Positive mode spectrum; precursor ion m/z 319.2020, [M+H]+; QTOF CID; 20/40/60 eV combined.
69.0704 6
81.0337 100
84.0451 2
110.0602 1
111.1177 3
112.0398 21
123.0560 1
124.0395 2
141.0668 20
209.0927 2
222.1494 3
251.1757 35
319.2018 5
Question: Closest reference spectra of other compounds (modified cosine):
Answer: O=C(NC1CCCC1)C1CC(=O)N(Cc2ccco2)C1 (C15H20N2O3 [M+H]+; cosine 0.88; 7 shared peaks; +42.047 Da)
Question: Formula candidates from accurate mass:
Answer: C18H26N2O3 (+1.2 ppm), C18H26F4 (-7.4 ppm), C15H30N2O3S (-9.4 ppm); 17 CHNOPSFCl formulas within 10 ppm
Question: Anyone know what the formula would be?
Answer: C18H26N2O3
Question: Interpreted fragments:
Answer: 251.1757 C14H23N2O2+; 112.0398 C5H6NO2+; 81.0337 C5H5O+
Question: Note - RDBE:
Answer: 7
Question: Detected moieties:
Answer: amide, lactam, furan, long alkyl chain
Question: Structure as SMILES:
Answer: O=C(NC1CCCCCCC1)C1CC(=O)N(Cc2ccco2)C1
